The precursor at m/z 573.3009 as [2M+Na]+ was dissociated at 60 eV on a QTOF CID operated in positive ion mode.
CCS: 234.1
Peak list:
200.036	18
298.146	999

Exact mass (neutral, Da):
275.1555
What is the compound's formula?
C13H25NO3S
Major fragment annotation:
298.146 C13H25NNaO3S+
Best-matching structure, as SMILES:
C(=O)(CC1CCS(=O)(=O)C1)NC(CC)(CC)CC
